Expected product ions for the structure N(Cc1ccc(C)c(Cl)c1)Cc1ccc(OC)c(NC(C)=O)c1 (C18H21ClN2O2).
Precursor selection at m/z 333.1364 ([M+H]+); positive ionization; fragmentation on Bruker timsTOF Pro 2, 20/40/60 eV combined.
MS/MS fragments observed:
{(91.056,2)[C7H7+]  (93.057,3)[C6H7N+]  (94.042,6)  (105.034,4)[C7H5O+]  (109.066,2)[C7H9O+]  (121.053,24)  (136.077,13)[C8H10NO+]  (146.062,16)[C9H8NO+]  (178.087,100)[C10H12NO2+]}
Collision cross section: 251.0
